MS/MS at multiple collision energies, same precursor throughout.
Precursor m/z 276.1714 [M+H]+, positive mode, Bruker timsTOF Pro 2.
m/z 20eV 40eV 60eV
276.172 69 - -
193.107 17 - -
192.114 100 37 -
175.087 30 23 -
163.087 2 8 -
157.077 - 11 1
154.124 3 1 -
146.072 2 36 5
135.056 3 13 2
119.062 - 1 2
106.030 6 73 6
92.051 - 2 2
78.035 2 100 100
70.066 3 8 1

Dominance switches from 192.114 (C10H14N3O+) to 78.035 (C5H4N+) across the collision energy range.
Q: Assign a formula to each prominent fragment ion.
192.114 C10H14N3O+, 175.087 C10H11N2O+, 157.077 C10H9N2+, 146.072 C8H8N3+, 135.056 C7H7N2O+, 106.030 C6H4NO+, 78.035 C5H4N+
Formula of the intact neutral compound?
C15H21N3O2
Resolved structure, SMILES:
CCCCC(=O)NC1CCN(C(=O)c2ccccn2)C1
